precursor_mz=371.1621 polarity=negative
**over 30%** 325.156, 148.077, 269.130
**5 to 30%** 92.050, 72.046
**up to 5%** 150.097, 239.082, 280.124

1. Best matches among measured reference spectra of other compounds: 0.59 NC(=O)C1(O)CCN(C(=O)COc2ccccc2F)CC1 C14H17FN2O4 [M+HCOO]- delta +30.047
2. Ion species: [M+HCOO]-
3. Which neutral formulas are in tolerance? C19H22N2O3 (+2.6 ppm), C10H27N6O2PS (-4.6 ppm), C16H26N2O3S (-7.7 ppm); 40 CHNOPSFCl formulas within 10 ppm
4. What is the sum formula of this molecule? C19H22N2O3
5. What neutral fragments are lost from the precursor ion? CH2O2 (formic acid from the adduct) to 325.156
6. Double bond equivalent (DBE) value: 10
7. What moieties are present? amide; benzene ring
8. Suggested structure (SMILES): c1cc(COCC)cc(NC(=O)c2cccc(NC(=O)CC)c2)c1
9. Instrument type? Bruker timsTOF Pro 2
10. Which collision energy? 40 eV
11. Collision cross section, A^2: 195.6
